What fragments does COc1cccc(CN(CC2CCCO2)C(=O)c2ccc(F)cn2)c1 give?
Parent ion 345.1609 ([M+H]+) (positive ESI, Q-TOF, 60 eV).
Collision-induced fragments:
up to 5%	96.0245 [C5H3FN+]
5 to 30%	65.0390 [C5H5+]; 77.0388 [C6H5+]; 78.0466 [C6H6+]; 106.0416 [C7H6O+]
over 30%	91.0545 [C7H7+]; 121.0654
CCS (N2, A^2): 178.3
